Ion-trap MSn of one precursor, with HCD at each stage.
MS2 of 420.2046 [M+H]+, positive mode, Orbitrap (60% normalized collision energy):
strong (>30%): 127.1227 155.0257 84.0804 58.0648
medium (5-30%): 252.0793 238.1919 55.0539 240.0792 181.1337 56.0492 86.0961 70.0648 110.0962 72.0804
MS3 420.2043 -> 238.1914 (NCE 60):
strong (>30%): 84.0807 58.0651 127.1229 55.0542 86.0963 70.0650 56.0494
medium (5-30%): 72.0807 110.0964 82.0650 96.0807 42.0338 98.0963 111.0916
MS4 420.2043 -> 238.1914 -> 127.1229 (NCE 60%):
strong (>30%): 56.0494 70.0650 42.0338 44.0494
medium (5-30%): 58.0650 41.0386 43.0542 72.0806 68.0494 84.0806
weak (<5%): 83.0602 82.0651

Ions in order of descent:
C22H31ClN3O3+ -(C9H7ClO2)-> C13H24N3O+ -(C6H9NO)-> C7H15N2+
- Neutral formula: C22H30ClN3O3
- Library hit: 3-{4-[2-(3-CHLORO-4-METHOXYPHENYL)ACETYL]-1,4-DIAZEPAN-1-YL}-1-(CYCLOPROPYLMETHYL)PYRROLIDIN-2-ONE
- Compound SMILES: COc1ccc(CC(=O)N2CCCN(C3CCN(CC4CC4)C3=O)CC2)cc1Cl
